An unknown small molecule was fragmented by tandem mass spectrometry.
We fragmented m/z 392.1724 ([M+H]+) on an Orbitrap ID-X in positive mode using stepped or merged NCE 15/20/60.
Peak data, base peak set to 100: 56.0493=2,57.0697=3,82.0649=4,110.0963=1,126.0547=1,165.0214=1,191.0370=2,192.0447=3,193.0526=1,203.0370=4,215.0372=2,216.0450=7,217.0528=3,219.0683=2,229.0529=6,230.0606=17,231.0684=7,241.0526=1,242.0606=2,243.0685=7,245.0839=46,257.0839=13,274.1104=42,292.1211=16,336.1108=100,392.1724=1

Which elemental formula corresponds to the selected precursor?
C20H27ClN3O3+
Q: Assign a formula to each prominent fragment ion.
336.1108 C16H19ClN3O3+, 292.1211 C15H19ClN3O+, 274.1104 C15H17ClN3+, 257.0839 C15H14ClN2+, 245.0839 C14H14ClN2+, 243.0685 C14H12ClN2+, 231.0684 C13H12ClN2+, 229.0529 C13H10ClN2+
Any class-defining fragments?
57.0697 = butyl cation
Determine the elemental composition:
C20H26ClN3O3
What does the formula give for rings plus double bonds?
9
Please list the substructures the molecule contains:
alcohol, carbamate, pyridine, piperidine, aryl chloride
Q: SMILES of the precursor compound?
CC(C)(C)OC(=O)N1CCC(C(C)(O)c2ccc3cnc(Cl)cc3n2)CC1
